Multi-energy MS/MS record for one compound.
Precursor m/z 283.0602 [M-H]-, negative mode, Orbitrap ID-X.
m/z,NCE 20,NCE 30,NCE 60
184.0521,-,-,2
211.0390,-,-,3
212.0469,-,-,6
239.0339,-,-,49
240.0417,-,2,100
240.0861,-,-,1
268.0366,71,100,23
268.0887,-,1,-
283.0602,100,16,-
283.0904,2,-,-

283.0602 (C16H11O5-) is most intense at low collision energy but is overtaken by 240.0417 (C14H8O4-) at high collision energy.
FRAGMENTS: 268.0366 C15H8O5-; 240.0417 C14H8O4-; 239.0339 C14H7O4-
FORMULA: C16H12O5
CLASS: Benzenoids / Anthracenes
SMILES: COc1c(O)c(C)cc2c1C(=O)c1c(O)cccc1C2=O
NAME: Obtusifolin
REPORTED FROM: Senna obtusifolia, Senna tora
